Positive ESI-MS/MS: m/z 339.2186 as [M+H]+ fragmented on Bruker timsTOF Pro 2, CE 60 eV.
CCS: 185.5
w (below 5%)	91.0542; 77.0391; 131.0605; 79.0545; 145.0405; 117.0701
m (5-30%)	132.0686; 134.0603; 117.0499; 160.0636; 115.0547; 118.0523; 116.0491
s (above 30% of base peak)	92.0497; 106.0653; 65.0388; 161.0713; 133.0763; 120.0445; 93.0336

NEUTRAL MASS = 338.2107
FORMULA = C20H26N4O
RDBE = 10
GROUPS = amide, tertiary amine, benzene ring, pyrimidine
SMILES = Cc1ncc(C(=O)NC(C)C(c2ccccc2)N(C)C)c(C2CC2)n1
